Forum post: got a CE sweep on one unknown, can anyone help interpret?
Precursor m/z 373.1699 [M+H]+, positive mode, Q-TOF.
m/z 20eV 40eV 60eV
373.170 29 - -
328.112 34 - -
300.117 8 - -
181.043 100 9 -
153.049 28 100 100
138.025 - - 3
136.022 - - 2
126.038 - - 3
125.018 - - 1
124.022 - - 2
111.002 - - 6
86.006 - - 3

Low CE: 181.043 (C8H9N2OS+) most intense. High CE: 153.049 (C7H9N2S+) most intense.
Base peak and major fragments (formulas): 328.112 C17H18N3O2S+; 181.043 C8H9N2OS+; 153.049 C7H9N2S+
What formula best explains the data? C19H24N4O2S
Connectivity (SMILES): CN(C)C(=O)C(Cc1ccccc1)NC(=O)C1CCCN1c1nccs1
